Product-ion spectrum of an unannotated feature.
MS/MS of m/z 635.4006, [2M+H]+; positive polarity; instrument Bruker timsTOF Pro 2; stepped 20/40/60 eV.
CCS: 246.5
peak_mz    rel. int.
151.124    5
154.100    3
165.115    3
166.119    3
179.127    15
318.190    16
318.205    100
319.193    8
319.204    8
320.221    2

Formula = C15H23N7O
Smiles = N1(CC(=O)Nc2cc(C)nn2C)CCn2c(nnc2C(C)C)C1
